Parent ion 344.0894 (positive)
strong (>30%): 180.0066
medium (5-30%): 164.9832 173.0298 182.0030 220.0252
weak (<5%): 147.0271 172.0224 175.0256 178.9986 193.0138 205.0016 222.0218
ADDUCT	[M+H]+
FORMULA	C17H17N3OS2
RDBE	11
SMILES	CSc1ccc(-c2csc(Cn3c(C)cc(C)nc3=O)n2)cc1
INSTRUMENT	Bruker timsTOF Pro 2
COLLISION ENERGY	40 eV
CCS	185.5
